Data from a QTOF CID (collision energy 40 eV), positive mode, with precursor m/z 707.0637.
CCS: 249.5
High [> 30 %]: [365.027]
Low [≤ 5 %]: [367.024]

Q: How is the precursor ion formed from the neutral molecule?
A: [2M+Na]+
Q: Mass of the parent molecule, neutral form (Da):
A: 342.0376
Q: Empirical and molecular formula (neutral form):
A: C13H15ClN4OS2
